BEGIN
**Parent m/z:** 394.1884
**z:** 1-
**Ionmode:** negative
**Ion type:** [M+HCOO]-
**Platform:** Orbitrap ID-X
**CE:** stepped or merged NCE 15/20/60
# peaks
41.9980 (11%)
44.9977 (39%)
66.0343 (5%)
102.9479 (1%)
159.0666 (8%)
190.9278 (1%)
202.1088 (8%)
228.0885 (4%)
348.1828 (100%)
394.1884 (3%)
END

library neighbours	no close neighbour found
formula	C20H23N5O
neutral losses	CH2O2 (formic acid from the adduct) to 348.1828
smiles	CCC(C(=O)NCCNc1ccc(-n2cccc2)nn1)c1ccccc1
